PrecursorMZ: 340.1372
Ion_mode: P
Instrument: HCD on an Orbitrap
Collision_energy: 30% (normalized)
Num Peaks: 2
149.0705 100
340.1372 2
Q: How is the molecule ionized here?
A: [M+H]+
Q: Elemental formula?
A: C15H16F3N5O
Q: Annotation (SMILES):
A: Cc1cc(NC(=O)N2CCn3nc(C(F)(F)F)cc3C2)cc(C)n1
